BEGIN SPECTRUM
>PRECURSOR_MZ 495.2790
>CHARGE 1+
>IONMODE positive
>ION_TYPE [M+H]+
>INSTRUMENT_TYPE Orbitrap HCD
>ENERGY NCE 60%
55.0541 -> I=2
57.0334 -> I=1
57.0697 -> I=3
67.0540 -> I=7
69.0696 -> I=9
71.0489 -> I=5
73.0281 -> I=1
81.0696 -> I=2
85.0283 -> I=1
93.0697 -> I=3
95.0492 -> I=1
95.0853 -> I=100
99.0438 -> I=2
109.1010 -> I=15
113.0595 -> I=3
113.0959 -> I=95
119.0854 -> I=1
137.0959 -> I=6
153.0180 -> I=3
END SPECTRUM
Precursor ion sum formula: C23H43O11+. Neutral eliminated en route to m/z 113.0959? C16H30O10. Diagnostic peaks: 57.0697 = butyl cation. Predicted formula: C23H42O11. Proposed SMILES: CCC(C)C(CC(O)CC(=O)O)OC(=O)CC(O)CC(OC1OC(CO)C(O)C1O)C(C)CC.
